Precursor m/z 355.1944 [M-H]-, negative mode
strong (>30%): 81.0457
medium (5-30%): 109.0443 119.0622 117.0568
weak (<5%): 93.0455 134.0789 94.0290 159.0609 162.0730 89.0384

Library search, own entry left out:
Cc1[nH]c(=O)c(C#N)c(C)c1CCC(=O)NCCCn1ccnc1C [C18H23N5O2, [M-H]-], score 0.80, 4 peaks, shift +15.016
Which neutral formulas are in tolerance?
C17H34F2OS2 (-0.7 ppm), C20H25FN4O (+1.2 ppm), C16H34Cl2N2O2 (+5.5 ppm), C15H34ClN2O3P (+5.9 ppm); 44 CHNOPSFCl formulas within 10 ppm
Neutral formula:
C20H25FN4O
Ring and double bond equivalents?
10
Resolved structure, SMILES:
Cc1cc(F)ccc1C1CCN(C(=O)NC2CCc3[nH]cnc3C2)CC1
Instrument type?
Bruker timsTOF Pro 2
Which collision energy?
60 eV
CCS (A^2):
184.6
